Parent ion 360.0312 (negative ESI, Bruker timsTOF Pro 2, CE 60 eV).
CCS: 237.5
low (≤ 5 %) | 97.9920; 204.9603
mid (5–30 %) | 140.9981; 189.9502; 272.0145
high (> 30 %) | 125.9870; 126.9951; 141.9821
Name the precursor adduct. [M-H]-. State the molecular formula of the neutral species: C14H16ClNO6S. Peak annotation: 272.0145 C11H11ClNO3S-; 126.9951 C6H4ClO-. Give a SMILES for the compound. C(=O)(O)COc1ccc(S(=O)(=O)NCC2=CCCOC2)cc1Cl. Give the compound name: 2-(2-chloro-4-{[(5,6-dihydro-2H-pyran-3-yl)methyl]sulfamoyl}phenoxy)acetic acid.
